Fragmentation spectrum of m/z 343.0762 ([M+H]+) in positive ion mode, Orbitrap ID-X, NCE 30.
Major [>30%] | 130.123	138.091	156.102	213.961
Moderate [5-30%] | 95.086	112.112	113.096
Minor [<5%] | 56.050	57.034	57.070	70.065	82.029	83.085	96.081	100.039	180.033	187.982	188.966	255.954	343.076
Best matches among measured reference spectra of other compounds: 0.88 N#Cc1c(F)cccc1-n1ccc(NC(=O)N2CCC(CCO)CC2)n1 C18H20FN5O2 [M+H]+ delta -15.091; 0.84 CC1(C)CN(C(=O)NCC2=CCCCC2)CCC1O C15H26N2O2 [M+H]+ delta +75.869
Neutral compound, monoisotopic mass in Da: 342.0691
Which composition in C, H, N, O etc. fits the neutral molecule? C13H19BrN4O2
Which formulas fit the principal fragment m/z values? 213.961 C6H5BrN3O+, 156.102 C8H14NO2+, 138.091 C8H12NO+, 130.123 C7H16NO+, 113.096 C7H13O+, 112.112 C7H14N+, 95.086 C7H11+
Translate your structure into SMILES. CC1(C)CN(C(=O)NCc2ncc(Br)cn2)CCC1O
